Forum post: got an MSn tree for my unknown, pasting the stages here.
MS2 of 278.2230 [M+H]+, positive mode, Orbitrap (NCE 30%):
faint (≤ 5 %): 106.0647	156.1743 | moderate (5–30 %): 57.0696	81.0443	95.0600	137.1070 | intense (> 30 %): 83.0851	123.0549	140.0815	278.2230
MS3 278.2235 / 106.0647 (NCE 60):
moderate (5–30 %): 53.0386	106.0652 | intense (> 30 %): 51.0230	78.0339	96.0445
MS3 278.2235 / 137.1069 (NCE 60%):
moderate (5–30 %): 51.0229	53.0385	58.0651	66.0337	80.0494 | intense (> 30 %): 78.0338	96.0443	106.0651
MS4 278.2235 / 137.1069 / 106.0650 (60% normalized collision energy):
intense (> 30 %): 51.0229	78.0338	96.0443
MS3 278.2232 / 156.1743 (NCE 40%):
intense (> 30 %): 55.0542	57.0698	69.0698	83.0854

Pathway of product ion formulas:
C16H28N3O+, minus C9H20N2O gives C7H8N+
C16H28N3O+, minus C6H6N2O gives C10H22N+
formula: C16H27N3O
smiles: CC1(C)CC(NC(=O)CCc2cn[nH]c2)CC(C)(C)C1
name: 3-(1H-PYRAZOL-4-YL)-N-(3,3,5,5-TETRAMETHYLCYCLOHEXYL)PROPANAMIDE
